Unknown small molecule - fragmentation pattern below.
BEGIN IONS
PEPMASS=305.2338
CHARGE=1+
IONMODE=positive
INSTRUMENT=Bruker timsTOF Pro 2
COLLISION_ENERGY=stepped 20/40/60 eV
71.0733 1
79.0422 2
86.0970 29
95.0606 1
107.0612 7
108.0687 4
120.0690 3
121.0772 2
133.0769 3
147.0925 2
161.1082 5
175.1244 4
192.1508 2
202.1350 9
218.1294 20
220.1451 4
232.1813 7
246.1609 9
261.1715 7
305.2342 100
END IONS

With [M+H]+ as the ion type, we get M = 305.2338 - 1.0073 = 304.2265.
Candidates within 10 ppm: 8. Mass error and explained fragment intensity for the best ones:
C17H28N4O +0.7 ppm, 100%
C15H33N2O2P -4.7 ppm, 43%
C10H25FN10 +5.8 ppm, 85%
Fragment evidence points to C17H28N4O; deviation +0.7 ppm, 6 rings plus double bonds.
The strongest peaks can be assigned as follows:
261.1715 C14H21N4O+, loss of C3H8
246.1609 C14H20N3O+, loss of C3H9N
232.1813 C14H22N3+, loss of C3H7NO
218.1294 C12H16N3O+, loss of C5H13N
202.1350 C12H16N3+, loss of C5H13NO
107.0612 C6H7N2+, loss of C11H22N2O
86.0970 C5H12N+, loss of C12H17N3O
Cleaved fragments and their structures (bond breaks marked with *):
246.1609 *CC(*)C(=O)NCC1CCN(c2ccncc2)CC1
218.1294 *C(=O)NCC1CCN(c2ccncc2)CC1
86.0970 *C(CC)N(C)C
Spectrum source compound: CCC(C(=O)NCC1CCN(c2ccncc2)CC1)N(C)C, C17H28N4O.
